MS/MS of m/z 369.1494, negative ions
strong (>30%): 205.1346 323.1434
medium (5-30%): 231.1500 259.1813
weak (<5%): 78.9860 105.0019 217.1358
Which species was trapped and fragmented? [M+HCOO]-. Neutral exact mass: 324.1508. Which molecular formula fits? C16H24N2O3S. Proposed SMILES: Cc1ccc(C(C)NC(=O)CN2CCS(=O)(=O)CC2)cc1C. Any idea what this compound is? N-[1-(3,4-dimethylphenyl)ethyl]-2-(1,1-dioxo-1lambda6-thiomorpholin-4-yl)acetamide. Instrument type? Bruker timsTOF Pro 2. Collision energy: 20/40/60 eV combined. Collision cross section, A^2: 186.3.
